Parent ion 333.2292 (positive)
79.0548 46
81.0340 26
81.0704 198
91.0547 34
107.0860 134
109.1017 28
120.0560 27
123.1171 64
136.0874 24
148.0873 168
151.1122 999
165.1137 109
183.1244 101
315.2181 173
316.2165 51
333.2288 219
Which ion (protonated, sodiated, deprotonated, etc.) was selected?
[M+H]+
Exact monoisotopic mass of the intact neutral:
332.2212
Composition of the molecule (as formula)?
C18H28N4O2
What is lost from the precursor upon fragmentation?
H2O (water) to 315.2181
Q: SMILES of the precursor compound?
CC1(C)CCC(=CC(=O)NCC2CC(c3nnc[nH]3)CC2O)CC1
Instrument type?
Bruker timsTOF Pro 2
Which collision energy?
stepped 20/40/60 eV
CCS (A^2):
190.1
